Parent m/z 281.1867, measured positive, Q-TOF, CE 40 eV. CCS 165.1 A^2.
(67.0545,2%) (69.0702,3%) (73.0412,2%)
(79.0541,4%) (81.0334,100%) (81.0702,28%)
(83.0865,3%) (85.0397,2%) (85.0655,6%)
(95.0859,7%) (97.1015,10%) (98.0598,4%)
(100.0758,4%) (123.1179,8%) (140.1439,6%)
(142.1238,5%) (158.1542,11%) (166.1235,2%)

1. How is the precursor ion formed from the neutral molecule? [M+H]+
2. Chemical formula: C15H24N2O3
3. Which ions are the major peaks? 158.1542 C9H20NO+, 81.0702 C6H9+, 81.0334 C5H5O+
4. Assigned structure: CC(C)(C)C1OCCC1CNC(=O)NCc1ccco1
